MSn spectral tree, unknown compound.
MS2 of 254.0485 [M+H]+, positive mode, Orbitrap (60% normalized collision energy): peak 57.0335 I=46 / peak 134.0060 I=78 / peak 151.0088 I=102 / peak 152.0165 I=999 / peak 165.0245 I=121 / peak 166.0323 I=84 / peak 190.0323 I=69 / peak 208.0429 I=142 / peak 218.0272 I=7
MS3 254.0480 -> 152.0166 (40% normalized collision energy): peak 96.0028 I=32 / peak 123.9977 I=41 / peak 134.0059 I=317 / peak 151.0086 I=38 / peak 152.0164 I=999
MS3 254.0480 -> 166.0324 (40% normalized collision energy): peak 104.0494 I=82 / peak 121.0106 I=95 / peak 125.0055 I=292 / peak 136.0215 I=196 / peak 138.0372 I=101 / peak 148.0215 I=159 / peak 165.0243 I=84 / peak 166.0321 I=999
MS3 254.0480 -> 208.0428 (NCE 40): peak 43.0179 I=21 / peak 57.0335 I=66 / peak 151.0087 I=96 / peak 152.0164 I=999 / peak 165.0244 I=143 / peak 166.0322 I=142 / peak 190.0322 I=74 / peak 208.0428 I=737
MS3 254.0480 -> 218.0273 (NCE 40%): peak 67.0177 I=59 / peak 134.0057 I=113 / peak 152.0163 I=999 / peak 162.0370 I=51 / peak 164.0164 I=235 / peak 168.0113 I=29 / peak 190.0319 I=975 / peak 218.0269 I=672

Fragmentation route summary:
C11H12NO4S+ -(C4H6O3)-> C7H6NOS+
C11H12NO4S+ -(C3H4O3)-> C8H8NOS+
C11H12NO4S+ -(CH2O2)-> C10H10NO2S+
C11H12NO4S+ -(H4O2)-> C11H8NO2S+
Formula: C11H11NO4S
Smiles: n1(CC(C)(O)C(=O)O)ccc2sccc2c1=O
